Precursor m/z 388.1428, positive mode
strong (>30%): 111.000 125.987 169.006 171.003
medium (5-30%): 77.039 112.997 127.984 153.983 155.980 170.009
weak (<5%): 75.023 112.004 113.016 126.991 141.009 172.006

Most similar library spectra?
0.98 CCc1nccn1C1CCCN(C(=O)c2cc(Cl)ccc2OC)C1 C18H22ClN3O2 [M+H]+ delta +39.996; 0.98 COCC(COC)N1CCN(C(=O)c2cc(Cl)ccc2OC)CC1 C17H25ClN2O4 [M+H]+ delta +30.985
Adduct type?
[M+H]+
Best-fit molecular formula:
C20H22ClN3O3
Formula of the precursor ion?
C20H23ClN3O3+
Major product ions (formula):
169.006 C8H6ClO2+; 111.000 C6H4Cl+; 77.039 C6H5+
Which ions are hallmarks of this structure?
77.039 = phenyl
Any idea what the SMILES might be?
COc1ccc(Cl)cc1C(=O)N1CCC(C(=O)NCc2cccnc2)CC1
Which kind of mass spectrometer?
Bruker timsTOF Pro 2
CE:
60 eV
Collision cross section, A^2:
184.6
